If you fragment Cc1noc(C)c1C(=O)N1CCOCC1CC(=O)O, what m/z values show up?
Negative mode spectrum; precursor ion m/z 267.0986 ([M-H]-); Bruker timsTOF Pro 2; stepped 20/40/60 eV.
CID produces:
mass intensity
94.030 2
96.046 21
121.040 5
135.056 6
137.035 3
165.067 26
223.109 100
267.099 23
Ion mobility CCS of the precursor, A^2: 160.5
